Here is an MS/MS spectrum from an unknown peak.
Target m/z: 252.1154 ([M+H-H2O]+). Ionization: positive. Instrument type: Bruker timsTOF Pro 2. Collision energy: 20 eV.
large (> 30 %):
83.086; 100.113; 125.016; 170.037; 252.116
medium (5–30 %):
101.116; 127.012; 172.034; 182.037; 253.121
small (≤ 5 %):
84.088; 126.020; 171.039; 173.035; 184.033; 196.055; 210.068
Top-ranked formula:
C14H20ClNO2
Proposed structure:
CC(C)CC(O)CNC(=O)Cc1ccccc1Cl
